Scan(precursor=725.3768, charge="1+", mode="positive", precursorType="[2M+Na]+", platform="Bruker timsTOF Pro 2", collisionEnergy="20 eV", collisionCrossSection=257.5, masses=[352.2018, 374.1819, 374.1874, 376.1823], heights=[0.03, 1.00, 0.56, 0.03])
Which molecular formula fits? C21H25N3O2.
